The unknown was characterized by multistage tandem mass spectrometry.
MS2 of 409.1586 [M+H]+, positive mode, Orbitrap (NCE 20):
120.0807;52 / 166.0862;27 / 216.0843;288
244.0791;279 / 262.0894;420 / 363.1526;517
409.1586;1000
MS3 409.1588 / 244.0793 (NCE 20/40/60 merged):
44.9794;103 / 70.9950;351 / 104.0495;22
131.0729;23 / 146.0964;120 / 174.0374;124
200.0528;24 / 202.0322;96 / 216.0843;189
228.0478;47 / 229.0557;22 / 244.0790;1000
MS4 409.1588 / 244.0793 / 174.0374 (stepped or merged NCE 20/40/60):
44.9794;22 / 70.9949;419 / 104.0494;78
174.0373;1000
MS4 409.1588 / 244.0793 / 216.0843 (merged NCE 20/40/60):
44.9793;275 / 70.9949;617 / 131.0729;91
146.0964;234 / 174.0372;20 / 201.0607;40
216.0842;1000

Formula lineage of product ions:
C23H25N2O3S+, minus C9H11NO2 gives C14H14NOS+, minus C4H6O gives C10H8NS+
C23H25N2O3S+, minus C9H11NO2 gives C14H14NOS+, minus CO gives C13H14NS+
1. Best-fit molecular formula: C23H24N2O3S
2. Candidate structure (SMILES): CC(C)c1ccc(-c2nc(CC(=O)NC(Cc3ccccc3)C(=O)O)cs2)cc1
